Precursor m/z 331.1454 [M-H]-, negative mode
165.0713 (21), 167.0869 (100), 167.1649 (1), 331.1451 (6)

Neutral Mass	332.1525
Formula	C21H20N2O2
Precursor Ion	C21H19N2O2-
Fragments	167.0869 C13H11-; 165.0713 C13H9-
Groups	amide; benzene ring; pyridine
Smiles	Cn1cc(C(=O)NCC(c2ccccc2)c2ccccc2)ccc1=O
Name	N-(2,2-diphenylethyl)-1-methyl-6-oxo-1,6-dihydropyridine-3-carboxamide
Instrument	Bruker timsTOF Pro 2
Collision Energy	stepped 20/40/60 eV
Ccs	189.3
